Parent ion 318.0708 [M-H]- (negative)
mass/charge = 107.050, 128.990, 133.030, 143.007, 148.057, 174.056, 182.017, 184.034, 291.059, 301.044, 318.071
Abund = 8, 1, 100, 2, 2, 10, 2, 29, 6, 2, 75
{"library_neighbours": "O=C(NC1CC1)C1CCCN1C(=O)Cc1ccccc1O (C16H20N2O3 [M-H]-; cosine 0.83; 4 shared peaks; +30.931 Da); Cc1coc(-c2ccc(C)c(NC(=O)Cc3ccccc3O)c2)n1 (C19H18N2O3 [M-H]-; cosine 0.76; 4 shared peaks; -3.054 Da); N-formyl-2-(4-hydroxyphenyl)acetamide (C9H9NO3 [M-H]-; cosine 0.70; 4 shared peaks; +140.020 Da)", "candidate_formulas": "C17H15ClFNO2 (+1.7 ppm), C10H23ClNO4PS (+2.1 ppm), C9H20Cl2FN5S (-6.2 ppm), C11H15F5NO2P (+6.3 ppm); 64 CHNOPSFCl formulas within 10 ppm", "formula": "C17H15ClFNO2", "smiles": "O=C(Cc1ccccc1O)NC1CC1c1ccc(Cl)c(F)c1", "instrument": "Bruker timsTOF Pro 2", "collision_energy": "20 eV", "ccs": "175.3"}
